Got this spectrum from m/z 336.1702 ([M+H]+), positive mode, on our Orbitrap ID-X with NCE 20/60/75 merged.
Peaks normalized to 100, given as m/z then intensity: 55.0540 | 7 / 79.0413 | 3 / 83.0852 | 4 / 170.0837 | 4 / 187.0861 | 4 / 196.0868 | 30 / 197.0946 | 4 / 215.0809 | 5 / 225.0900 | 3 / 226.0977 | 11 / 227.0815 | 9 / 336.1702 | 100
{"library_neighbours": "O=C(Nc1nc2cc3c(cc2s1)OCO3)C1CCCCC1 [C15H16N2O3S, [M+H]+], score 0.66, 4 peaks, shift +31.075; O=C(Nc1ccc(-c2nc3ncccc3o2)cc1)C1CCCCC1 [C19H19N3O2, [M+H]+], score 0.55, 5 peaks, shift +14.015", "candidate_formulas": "C12H22F5N3O2 (-0.9 ppm), C20H21N3O2 (-1.4 ppm), C11H23FN7O2P (-1.7 ppm), C13H26F4NO2P (-2.4 ppm); 18 CHNOPSFCl formulas within 5 ppm", "formula": "C20H21N3O2", "fragments": "226.0977 C13H12N3O+; 196.0868 C12H10N3+; 55.0540 C4H7+", "smiles": "Cc1c(NC(=O)C2CCCCC2)cccc1-c1nc2ncccc2o1", "name": "N-(2-methyl-3-[1,3]oxazolo[4,5-b]pyridin-2-ylphenyl)cyclohexanecarboxamide"}
